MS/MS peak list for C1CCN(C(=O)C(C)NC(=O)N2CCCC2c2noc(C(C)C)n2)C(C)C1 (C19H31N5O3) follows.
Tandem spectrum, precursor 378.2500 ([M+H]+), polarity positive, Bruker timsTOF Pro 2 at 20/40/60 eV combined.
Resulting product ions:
mass/charge;Relative (%);annotation
70.0654;22;C4H8N+
100.1124;18;C6H14N+
115.0505;13;C4H7N2O2+
197.1291;24;C10H17N2O2+
208.1087;95;C10H14N3O2+
251.1509;41;C12H19N4O2+
279.1460;100;C13H19N4O3+
